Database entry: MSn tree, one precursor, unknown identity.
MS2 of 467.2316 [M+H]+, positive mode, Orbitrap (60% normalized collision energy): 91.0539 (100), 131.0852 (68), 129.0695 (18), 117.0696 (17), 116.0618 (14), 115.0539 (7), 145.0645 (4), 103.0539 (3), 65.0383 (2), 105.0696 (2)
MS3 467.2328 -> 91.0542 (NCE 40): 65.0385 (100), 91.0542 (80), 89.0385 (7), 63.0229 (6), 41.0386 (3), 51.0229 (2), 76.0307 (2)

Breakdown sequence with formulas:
C30H31N2O3+ -(C23H24N2O3)-> C7H7+
FORMULA: C30H30N2O3
SMILES: CN(C(=O)C1C2C3C=CC(C4C(=O)N(Cc5ccccc5)C(=O)C34)C12)C1CC(c2ccccc2)C1
